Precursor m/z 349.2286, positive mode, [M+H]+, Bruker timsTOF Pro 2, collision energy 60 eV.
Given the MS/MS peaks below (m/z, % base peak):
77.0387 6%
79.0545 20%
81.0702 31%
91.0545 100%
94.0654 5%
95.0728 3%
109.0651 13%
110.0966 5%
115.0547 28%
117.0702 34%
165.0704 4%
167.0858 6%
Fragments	117.0702 C9H9+; 91.0545 C7H7+; 81.0702 C6H9+
Diagnostic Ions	91.0545 = benzyl/tropylium; 77.0387 = phenyl
Formula	C23H28N2O
Rdbe	11
Smiles	CC(NC(=O)C1CC12CCNCC2)C(c1ccccc1)c1ccccc1
